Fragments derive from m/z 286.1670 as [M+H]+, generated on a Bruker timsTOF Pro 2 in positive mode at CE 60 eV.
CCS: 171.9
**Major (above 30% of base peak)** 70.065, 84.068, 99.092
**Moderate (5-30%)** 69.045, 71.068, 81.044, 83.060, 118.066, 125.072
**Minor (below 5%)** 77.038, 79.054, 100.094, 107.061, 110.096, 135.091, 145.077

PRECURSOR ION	C15H20N5O+
FORMULA	C15H19N5O
RDBE	9
GROUPS	amide; secondary amine; tertiary amine; benzene ring; piperazine; pyrazole
SMILES	CN1CCNCC1C(=O)Nc1c[nH]nc1-c1ccccc1
